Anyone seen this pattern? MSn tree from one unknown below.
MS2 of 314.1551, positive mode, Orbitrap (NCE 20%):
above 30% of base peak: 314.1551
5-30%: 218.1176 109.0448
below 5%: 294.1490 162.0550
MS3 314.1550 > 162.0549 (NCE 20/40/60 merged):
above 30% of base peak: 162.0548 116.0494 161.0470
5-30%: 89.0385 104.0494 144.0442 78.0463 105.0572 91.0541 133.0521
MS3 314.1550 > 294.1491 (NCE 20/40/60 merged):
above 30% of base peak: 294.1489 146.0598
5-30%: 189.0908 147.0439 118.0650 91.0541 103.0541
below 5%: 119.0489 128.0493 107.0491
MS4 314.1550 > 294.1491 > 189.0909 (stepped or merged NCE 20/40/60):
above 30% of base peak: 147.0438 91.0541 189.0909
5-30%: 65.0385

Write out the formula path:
C19H21FNO2+ -(C10H13F)-> C9H8NO2+
C19H21FNO2+ -(FH)-> C19H20NO2+ -(C7H7N)-> C12H13O2+
Anyone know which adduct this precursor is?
[M+H]+
State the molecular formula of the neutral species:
C19H20FNO2
Inferred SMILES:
CCCOc1cccc2c1CCN(Cc1ccc(F)cc1)C2=O
